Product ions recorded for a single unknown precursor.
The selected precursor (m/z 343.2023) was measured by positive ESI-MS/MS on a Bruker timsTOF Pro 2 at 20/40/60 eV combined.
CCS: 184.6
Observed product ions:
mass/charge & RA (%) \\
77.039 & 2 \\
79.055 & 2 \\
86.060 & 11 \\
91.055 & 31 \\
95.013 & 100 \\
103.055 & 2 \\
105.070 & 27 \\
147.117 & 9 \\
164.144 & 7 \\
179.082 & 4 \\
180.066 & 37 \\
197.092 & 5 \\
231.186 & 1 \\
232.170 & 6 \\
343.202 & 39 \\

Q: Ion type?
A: [M+H]+
Q: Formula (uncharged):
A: C20H26N2O3
Q: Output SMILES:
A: CC(NC(=O)CCCNC(=O)c1ccco1)C(C)(C)c1ccccc1
Q: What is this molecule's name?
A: 4-[(furan-2-yl)formamido]-N-(3-methyl-3-phenylbutan-2-yl)butanamide
